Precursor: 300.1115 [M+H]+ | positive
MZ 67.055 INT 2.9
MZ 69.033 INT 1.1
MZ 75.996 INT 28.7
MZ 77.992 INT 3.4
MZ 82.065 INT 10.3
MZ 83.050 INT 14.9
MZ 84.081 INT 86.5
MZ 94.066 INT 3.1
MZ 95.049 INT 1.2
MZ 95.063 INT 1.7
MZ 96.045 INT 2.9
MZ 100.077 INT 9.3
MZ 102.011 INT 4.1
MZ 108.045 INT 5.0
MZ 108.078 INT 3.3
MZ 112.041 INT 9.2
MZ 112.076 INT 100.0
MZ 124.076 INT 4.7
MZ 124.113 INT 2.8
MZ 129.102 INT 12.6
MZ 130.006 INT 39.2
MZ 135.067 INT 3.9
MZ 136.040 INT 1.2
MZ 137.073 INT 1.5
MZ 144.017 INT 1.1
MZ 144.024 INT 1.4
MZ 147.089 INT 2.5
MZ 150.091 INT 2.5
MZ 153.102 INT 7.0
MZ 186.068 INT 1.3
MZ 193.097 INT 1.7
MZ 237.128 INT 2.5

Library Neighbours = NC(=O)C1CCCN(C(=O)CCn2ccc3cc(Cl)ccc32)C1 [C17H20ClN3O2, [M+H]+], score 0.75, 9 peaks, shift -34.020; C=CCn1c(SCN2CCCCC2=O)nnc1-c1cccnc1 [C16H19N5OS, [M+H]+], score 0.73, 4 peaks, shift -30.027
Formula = C13H18ClN3O3
Precursor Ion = C13H19ClN3O3+
Fragments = 130.006 C5H5ClNO+; 112.076 C6H10NO+; 84.081 C5H10N+; 83.050 C5H7O+; 75.996 C2H3ClN+
Groups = amide; pyrrolidine; aryl chloride
Smiles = Cc1noc(Cl)c1CCC(=O)N1CC(C)C(C(N)=O)C1
Instrument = Bruker timsTOF Pro 2
Collision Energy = 40 eV
Ccs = 163.5
